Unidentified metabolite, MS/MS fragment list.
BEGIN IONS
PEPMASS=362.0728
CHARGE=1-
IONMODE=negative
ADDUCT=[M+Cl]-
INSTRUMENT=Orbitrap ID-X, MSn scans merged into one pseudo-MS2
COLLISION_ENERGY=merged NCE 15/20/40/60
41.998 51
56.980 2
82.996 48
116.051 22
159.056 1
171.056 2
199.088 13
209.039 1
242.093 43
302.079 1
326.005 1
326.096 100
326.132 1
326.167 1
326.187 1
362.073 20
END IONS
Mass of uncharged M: 327.1041. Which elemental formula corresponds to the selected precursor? C17H17ClN3O2S-. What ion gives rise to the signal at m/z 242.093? C13H12N3O2-. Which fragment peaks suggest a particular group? 41.998 = cyanate. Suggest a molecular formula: C17H17N3O2S. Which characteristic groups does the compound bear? amide; benzene ring; indole; thiophene. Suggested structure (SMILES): O=C(NCCCNC(=O)c1cccs1)c1cc2ccccc2[nH]1.
